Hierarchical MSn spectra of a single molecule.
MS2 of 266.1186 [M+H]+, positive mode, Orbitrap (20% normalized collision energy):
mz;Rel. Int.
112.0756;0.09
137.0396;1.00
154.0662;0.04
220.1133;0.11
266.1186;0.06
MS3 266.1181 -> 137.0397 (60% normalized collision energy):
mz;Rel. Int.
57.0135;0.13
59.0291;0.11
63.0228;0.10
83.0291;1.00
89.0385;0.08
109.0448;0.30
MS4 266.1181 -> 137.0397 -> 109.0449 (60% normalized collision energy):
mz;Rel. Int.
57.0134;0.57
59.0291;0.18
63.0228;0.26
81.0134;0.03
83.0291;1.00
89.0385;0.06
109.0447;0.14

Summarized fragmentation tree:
C14H17FNO3+ -(C6H11NO2)-> C8H6FO+ -(CO)-> C7H6F+
{"formula": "C14H16FNO3", "smiles": "Cc1ccc(F)cc1C(=O)NC1CCC(C(=O)O)C1"}
